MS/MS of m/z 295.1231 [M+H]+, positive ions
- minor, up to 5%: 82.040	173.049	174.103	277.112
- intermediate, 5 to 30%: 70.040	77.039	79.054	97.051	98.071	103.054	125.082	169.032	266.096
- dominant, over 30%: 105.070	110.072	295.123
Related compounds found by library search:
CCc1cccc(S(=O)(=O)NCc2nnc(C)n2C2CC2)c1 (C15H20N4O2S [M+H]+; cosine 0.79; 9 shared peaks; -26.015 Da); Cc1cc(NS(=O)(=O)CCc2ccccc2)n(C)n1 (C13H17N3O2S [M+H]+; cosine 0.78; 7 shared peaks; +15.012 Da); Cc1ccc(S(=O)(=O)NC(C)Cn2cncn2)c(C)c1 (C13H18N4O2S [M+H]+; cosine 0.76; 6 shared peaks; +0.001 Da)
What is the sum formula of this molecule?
C13H18N4O2S
Functional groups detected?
sulfonamide, benzene ring
Predicted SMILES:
S(=O)(=O)(NCc1nncn1CC)c1cc(C)ccc1C
Which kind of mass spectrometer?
Bruker timsTOF Pro 2
Which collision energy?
20/40/60 eV combined
CCS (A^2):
168.7
